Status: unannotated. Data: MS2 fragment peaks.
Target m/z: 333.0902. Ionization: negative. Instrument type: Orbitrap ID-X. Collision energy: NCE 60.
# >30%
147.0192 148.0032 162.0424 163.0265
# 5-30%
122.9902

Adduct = [M-H]-
Formula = C16H18N2O4S
Groups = amide; methoxy; benzene ring; thiophene
Smiles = COc1cc(OC)c(OC)cc1C=NNC(=O)Cc1cccs1
